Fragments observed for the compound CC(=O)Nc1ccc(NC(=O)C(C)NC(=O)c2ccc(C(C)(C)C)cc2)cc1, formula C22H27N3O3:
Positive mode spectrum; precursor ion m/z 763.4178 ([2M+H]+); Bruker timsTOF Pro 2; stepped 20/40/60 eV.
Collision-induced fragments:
'151.087': 10 [C8H11N2O+] | '161.097': 67 [C11H13O+] | '204.139': 29 [C13H18NO+] | '232.134': 100 [C14H18NO2+] | '382.213': 46 [C22H28N3O3+]
